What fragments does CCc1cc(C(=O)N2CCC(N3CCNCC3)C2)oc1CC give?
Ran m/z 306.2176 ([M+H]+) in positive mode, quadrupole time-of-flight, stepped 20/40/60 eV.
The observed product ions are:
67.055; 26 C5H7+ / 80.062; 22 C6H8+ / 95.086; 102 C7H11+ / 96.045; 39 C5H6NO+ / 151.076; 999 C9H11O2+ / 154.098; 26 C7H12N3O+ /
182.129; 148 C9H16N3O+ / 194.119; 46 C11H16NO2+ / 220.134; 224 C13H18NO2+ / 278.187; 56 C15H24N3O2+ / 306.218; 684 C17H28N3O2+
Ion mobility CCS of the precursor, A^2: 176.5
